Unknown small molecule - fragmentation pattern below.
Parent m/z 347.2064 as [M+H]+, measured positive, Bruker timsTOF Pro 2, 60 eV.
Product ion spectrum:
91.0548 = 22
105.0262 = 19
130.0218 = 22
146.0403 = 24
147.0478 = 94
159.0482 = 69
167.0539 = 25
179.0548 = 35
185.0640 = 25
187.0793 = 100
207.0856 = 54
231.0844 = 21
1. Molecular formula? C16H25F3N4O
2. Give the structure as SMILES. CC(C)Cn1c(CC(F)(F)F)nnc1N1CC(C)OC2(CCC2)C1
